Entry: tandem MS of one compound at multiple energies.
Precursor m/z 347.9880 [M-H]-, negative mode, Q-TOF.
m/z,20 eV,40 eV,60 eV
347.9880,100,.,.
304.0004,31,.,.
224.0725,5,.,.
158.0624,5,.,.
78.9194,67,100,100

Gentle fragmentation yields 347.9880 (C15H11BrNO4-) as the main ion, while stronger fragmentation makes 78.9194 (Br-) the main ion.
1. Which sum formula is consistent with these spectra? C15H12BrNO4
2. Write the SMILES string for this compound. O=C(O)C1Cc2ccccc2CN1C(=O)c1coc(Br)c1
